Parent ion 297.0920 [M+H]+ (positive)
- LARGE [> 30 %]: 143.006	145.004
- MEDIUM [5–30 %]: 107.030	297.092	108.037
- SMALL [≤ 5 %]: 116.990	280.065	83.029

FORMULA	C13H14ClFN4O
PRECURSOR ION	C13H15ClFN4O+
FRAGMENTS	143.006 C7H5ClF+, 108.037 C7H5F+, 107.030 C7H4F+
RDBE	8
NAME	1-[(4-chloro-2-fluorophenyl)methyl]-5-propyl-1H-1,2,4-triazole-3-carboxamide
SMILES	CCCc1nc(C(N)=O)nn1Cc1ccc(Cl)cc1F
INSTRUMENT	Bruker timsTOF Pro 2
COLLISION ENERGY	20/40/60 eV combined
CCS	167.2
